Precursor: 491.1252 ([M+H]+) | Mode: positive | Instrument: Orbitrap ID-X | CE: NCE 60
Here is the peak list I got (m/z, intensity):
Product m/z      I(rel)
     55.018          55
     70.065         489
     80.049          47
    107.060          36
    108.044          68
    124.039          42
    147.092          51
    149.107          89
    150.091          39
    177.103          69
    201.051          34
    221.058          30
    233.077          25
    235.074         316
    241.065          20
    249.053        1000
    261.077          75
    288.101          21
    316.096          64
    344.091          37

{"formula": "C24H21F3N2O4S", "name": "TBOPP", "smiles": "C1CCCN1S(=O)(=O)c1ccc(=O)n(CC(=O)c2ccc(-c3cccc(C(F)(F)F)c3)cc2)c1"}
